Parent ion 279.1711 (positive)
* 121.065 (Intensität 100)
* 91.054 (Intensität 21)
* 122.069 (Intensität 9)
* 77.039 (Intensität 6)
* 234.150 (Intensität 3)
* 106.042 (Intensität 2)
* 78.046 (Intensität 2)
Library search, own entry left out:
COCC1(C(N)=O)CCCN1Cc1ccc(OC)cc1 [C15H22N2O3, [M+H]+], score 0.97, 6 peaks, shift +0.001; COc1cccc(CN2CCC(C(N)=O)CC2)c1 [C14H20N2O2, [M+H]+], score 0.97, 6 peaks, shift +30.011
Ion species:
[M+H]+
Elemental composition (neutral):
C15H22N2O3
Main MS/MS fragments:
234.150 C14H20NO2+, 121.065 C8H9O+, 91.054 C7H7+, 77.039 C6H5+
What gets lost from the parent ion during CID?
CH3NO (formamide (or NH3 + CO)) to 234.150
What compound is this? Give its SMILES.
COCC1(C(N)=O)CCCN1Cc1cccc(OC)c1
Title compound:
2-(methoxymethyl)-1-[(3-methoxyphenyl)methyl]pyrrolidine-2-carboxamide
Instrument:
Bruker timsTOF Pro 2
CE:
40 eV
Collision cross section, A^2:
164.2
